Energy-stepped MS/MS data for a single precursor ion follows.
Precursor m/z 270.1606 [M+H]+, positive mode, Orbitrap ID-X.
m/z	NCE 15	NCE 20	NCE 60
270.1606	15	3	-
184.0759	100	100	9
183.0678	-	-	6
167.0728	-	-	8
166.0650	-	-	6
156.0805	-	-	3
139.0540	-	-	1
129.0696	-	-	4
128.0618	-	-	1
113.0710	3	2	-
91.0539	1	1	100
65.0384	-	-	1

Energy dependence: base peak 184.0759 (C12H10NO+) at low CE -> 91.0539 (C7H7+) at high CE.
Question: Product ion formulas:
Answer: 184.0759 C12H10NO+, 91.0539 C7H7+
Question: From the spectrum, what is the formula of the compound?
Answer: C16H19N3O
Question: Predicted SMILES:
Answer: O=C(c1cccn1Cc1ccccc1)N1CCNCC1
